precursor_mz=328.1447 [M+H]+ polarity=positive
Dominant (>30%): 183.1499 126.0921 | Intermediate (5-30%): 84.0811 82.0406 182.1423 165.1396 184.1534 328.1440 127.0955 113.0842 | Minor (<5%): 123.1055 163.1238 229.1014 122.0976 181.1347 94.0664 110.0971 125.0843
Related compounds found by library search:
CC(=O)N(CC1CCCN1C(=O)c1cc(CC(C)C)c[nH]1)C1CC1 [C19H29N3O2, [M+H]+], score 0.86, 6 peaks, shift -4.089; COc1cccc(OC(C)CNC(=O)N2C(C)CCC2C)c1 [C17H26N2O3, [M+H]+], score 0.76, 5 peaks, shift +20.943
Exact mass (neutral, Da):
327.1365
Which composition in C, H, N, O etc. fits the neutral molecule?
C13H21N5O3S
Assigned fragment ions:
183.1499 C10H19N2O+, 126.0921 C7H12NO+, 84.0811 C5H10N+
Output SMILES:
CC(=O)N(CC1CCCN1S(=O)(=O)c1cnnn1C)C1CC1
Which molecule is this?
N-cyclopropyl-N-({1-[(1-methyl-1H-1,2,3-triazol-5-yl)sulfonyl]pyrrolidin-2-yl}methyl)acetamide
Instrument:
Bruker timsTOF Pro 2
Which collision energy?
20/40/60 eV combined
CCS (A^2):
168.8
